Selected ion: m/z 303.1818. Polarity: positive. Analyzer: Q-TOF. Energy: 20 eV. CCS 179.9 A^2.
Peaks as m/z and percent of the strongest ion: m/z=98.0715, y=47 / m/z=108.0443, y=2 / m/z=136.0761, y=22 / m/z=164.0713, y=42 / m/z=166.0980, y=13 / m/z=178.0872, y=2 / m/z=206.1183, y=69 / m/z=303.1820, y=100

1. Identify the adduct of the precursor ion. [M+H]+
2. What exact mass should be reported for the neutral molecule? 302.1743
3. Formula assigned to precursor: C16H23N4O2+
4. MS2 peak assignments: 206.1183 C12H16NO2+, 164.0713 C9H10NO2+, 98.0715 C4H8N3+
5. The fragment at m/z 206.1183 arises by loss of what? C4H7N3
6. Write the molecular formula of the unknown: C16H22N4O2
7. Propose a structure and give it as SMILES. O=C(CC(C)n1nc(C)nc1C)Nc1ccc(OCC)cc1
